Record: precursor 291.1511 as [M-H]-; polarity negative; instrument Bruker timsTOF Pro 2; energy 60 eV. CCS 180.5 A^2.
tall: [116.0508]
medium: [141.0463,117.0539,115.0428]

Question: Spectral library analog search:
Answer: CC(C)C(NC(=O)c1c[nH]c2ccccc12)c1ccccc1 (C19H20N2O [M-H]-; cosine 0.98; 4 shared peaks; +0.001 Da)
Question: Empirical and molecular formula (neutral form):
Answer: C19H20N2O
Question: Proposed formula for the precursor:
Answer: C19H19N2O-
Question: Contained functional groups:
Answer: amide; benzene ring; indole
Question: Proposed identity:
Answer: N-[1-(4-methylphenyl)propyl]-1H-indole-3-carboxamide
Question: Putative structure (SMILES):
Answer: c1cccc2c(C(=O)NC(CC)c3ccc(C)cc3)c[nH]c12
